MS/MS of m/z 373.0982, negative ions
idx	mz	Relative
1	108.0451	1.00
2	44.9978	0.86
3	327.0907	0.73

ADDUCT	[M+HCOO]-
FORMULA	C16H16N4O2S
PRECURSOR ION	C17H17N4O4S-
SMILES	Cn1nc(-c2cccs2)cc1CNC(=O)c1cc(C2CC2)on1
INSTRUMENT	Orbitrap ID-X
COLLISION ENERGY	stepped or merged NCE 15/20/60
